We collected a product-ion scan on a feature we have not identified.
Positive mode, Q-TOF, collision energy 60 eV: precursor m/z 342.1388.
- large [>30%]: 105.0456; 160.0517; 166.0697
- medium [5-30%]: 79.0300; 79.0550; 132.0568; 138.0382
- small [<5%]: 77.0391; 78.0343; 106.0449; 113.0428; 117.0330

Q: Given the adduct [M+H]+, what is the neutral mass? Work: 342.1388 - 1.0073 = 341.1315 Da.
Mass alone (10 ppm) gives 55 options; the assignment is C17H19N5OS, error +1.4 ppm, RDBE 11.
Observed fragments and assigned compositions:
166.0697 C9H12NS+, loss of C8H8N4O
160.0517 C8H6N3O+, loss of C9H14N2S
138.0382 C7H8NS+, loss of C10H12N4O
132.0568 C7H6N3+, loss of C10H14N2OS
Bond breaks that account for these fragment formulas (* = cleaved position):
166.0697 *CCc1nc2c(s1)CCCC2
160.0517 *C(=O)c1c(C)nn2cccnc12
138.0382 *c1nc2c(s1)CCCC2
132.0568 *c1c(C)nn2cccnc12
Confirmed: Cc1nn2cccnc2c1C(=O)NCCc1nc2c(s1)CCCC2 (C17H19N5OS).
